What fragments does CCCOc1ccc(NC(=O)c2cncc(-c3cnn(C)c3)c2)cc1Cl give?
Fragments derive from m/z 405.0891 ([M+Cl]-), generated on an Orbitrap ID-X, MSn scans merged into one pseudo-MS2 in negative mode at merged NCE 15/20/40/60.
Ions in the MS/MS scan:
167.986 999
326.057 534
369.112 801
